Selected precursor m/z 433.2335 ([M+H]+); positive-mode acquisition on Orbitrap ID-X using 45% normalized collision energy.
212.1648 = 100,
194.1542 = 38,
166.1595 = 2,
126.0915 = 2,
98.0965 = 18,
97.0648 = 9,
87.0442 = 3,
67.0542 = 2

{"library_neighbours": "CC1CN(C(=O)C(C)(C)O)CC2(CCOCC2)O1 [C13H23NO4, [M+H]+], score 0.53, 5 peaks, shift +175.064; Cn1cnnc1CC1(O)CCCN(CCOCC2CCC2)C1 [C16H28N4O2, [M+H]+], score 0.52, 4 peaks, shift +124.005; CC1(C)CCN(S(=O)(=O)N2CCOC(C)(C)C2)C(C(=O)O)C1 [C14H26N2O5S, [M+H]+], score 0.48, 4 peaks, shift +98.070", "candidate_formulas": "C23H32N2O6 (+0.4 ppm), C29H30F2O (-0.6 ppm), C23H38ClFO2S (-0.7 ppm), C16H38ClN4O5P (-1.4 ppm), C21H37FN2O2S2 (-4.2 ppm); 60 CHNOPSFCl formulas within 5 ppm", "formula": "C23H32N2O6", "precursor_ion": "C23H33N2O6+", "class": "Organoheterocyclic compounds / Benzisoxazoles", "smiles": "OC1(CN2CCC(COc3noc4cccc(OC5CCOC5)c34)CC2)CCOCC1"}
